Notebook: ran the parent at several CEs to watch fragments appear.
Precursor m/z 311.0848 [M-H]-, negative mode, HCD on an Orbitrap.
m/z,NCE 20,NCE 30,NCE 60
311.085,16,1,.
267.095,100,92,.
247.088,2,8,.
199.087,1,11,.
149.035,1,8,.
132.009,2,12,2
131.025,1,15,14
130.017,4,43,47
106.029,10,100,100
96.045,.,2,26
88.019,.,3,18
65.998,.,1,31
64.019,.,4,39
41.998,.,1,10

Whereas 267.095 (C13H13F2N2O2-) is the most intense fragment under gentle conditions, 106.029 (C6H4NO-) prevails under harsh ones.
Fragments: 267.095 C13H13F2N2O2-; 199.087 C12H11N2O-; 132.009 C7H2NO2-; 131.025 C7H3N2O-; 130.017 C7H2N2O-; 106.029 C6H4NO-; 88.019 C6H2N-
Formula: C14H14F2N2O4
Smiles: o1cc(C(=O)O)c2[nH]c(C(=O)NC(C)(CC=C)C(F)F)cc12
